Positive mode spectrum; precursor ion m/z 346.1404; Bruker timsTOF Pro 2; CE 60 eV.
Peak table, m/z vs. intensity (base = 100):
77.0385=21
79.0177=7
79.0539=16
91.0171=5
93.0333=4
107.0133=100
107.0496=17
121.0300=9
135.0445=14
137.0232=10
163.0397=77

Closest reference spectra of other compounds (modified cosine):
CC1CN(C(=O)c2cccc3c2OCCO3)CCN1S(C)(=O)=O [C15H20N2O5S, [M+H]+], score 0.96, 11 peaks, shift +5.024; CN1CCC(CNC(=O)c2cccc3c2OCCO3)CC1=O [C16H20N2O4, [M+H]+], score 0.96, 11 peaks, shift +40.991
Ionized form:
[M+H]+
Which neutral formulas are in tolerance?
C17H19N3O5 (+1.9 ppm), C9H24ClN7O3S (-5.4 ppm), C12H19F4N3O4 (+5.7 ppm), C17H19F4NO2 (-6.0 ppm); 64 CHNOPSFCl formulas within 10 ppm
Molecular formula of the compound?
C17H19N3O5
Peak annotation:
163.0397 C9H7O3+; 107.0496 C7H7O+; 107.0133 C6H3O2+; 79.0539 C6H7+; 77.0385 C6H5+
Output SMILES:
O1CCOc2c1cccc2C(=O)N1CC(C)OC(c2nnc(C)o2)C1
Proper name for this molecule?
(2R,6R)-4-(2,3-dihydro-1,4-benzodioxine-5-carbonyl)-2-methyl-6-(5-methyl-1,3,4-oxadiazol-2-yl)morpholine
